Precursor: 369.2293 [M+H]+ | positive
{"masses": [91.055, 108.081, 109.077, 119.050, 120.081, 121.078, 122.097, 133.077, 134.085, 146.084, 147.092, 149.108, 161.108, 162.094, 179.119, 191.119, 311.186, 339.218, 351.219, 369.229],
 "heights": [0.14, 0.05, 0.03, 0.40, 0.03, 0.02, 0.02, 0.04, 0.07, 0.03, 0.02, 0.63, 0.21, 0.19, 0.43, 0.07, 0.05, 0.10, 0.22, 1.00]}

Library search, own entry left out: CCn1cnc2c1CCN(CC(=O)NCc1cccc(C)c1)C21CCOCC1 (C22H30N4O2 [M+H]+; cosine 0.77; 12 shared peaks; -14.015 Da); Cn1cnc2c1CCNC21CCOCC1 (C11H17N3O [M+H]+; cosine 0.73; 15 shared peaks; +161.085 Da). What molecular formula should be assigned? C21H28N4O2. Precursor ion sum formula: C21H29N4O2+. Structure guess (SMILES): CN(C)C(=O)c1cccc(CN2CCc3c(ncn3C)C23CCOCC3)c1. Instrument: Bruker timsTOF Pro 2. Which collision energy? 20/40/60 eV combined. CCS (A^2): 182.6.
